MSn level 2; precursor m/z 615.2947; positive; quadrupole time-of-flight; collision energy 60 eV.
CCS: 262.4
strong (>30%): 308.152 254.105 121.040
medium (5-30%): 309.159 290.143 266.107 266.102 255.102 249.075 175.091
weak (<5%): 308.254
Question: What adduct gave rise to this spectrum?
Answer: [2M+H]+
Question: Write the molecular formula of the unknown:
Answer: C17H17N5O
Question: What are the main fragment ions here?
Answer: 308.152 C17H18N5O+, 254.105 C13H12N5O+, 121.040 C6H5N2O+
Question: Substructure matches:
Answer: amide, benzene ring, pyridine, imidazole
Question: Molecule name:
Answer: N-(1H-1,3-benzodiazol-6-yl)-6-[(cyclopropylmethyl)amino]pyridine-3-carboxamide
Question: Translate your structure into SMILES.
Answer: O=C(Nc1ccc2nc[nH]c2c1)c1ccc(NCC2CC2)nc1
